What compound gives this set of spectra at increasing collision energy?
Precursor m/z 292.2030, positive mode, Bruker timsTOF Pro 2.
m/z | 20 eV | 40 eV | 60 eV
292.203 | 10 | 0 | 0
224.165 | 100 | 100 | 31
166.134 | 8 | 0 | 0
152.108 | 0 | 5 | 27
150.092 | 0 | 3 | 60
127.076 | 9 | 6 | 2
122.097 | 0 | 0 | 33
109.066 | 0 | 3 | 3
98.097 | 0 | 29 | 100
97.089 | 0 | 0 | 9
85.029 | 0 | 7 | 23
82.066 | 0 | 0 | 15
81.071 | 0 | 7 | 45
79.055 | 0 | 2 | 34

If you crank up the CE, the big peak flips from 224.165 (C13H22NO2+) to 98.097 (C6H12N+).
{"adduct": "[M+H]+", "fragments": "224.165 C13H22NO2+; 152.108 C9H14NO+; 150.092 C9H12NO+; 122.097 C8H12N+; 98.097 C6H12N+; 85.029 C4H5O2+; 82.066 C5H8N+; 81.071 C6H9+", "formula": "C16H25N3O2", "smiles": "n1(CC2CCCCN2C(=O)CCC2CCCO2)cccn1", "name": "3-(oxolan-2-yl)-1-{2-[(1H-pyrazol-1-yl)methyl]piperidin-1-yl}propan-1-one"}
